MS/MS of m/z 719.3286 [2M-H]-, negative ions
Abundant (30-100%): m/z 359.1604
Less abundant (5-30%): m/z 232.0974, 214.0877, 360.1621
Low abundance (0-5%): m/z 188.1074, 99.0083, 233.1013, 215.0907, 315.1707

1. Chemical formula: C19H24N2O5
2. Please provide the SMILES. CCc1ccccc1N1CC(C(=O)N2CCOC(CC(=O)O)C2)CC1=O
3. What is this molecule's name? 2-{4-[1-(2-ethylphenyl)-5-oxopyrrolidine-3-carbonyl]morpholin-2-yl}acetic acid
4. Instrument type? Bruker timsTOF Pro 2
5. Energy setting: 20/40/60 eV combined
6. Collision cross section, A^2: 258.3
